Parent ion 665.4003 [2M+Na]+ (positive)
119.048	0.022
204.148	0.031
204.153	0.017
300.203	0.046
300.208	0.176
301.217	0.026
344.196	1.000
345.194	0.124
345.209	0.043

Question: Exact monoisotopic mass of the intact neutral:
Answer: 321.2052
Question: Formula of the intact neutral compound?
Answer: C17H27N3O3
Question: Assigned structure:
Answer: CC(C)Cn1ncc(NC(=O)C2(C(=O)O)CCCC2)c1C(C)C
Question: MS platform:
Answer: Bruker timsTOF Pro 2
Question: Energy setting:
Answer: 40 eV
Question: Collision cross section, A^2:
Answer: 262.7
